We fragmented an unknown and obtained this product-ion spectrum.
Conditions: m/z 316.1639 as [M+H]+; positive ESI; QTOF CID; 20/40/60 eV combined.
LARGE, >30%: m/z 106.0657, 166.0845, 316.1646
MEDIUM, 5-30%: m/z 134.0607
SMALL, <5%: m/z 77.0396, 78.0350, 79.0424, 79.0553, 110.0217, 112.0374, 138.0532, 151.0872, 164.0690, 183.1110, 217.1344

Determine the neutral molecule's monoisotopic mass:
315.1558
PRECURSOR_FORMULA:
C15H21F3N3O+
What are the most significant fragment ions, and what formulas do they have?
166.0845 C7H11F3N+, 164.0690 C7H9F3N+, 138.0532 C5H7F3N+, 134.0607 C8H8NO+, 112.0374 C3H5F3N+, 110.0217 C3H3F3N+
Formula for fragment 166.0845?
C7H11F3N+
What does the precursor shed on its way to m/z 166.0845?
C8H10N2O
Empirical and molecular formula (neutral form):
C15H20F3N3O
What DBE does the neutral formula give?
6
Contained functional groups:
amide, tertiary amine, pyridine, piperidine, trifluoromethyl
Annotated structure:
C(N1CCC(NC(=O)C(C)c2cccnc2)CC1)C(F)(F)F
